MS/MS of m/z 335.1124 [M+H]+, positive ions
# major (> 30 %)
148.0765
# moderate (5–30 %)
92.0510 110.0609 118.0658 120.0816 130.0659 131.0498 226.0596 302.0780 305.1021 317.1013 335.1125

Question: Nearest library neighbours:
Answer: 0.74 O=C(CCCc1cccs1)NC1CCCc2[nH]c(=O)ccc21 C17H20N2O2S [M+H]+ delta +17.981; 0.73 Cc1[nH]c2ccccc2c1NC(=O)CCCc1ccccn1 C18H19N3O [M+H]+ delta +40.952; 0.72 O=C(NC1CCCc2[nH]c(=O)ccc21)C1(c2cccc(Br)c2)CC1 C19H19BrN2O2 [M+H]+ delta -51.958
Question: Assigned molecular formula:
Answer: C16H13F3N4O
Question: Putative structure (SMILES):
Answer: N#Cc1ccc(C(F)(F)F)nc1NC1CCOC1c1cccnc1
Question: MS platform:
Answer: Bruker timsTOF Pro 2
Question: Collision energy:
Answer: 40 eV
Question: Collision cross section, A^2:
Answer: 171.8
